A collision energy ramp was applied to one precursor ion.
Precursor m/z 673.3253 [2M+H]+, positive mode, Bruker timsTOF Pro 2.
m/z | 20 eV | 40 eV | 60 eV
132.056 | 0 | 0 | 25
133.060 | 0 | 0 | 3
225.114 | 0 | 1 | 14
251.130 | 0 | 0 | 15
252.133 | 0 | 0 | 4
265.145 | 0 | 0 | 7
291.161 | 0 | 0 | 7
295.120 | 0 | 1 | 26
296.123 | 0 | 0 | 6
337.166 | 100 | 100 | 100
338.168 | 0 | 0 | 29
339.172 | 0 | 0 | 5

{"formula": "C19H20N4O2", "smiles": "C=CCOC(C)C(=O)Nc1ccc(Cc2nnc3ccccn23)cc1"}
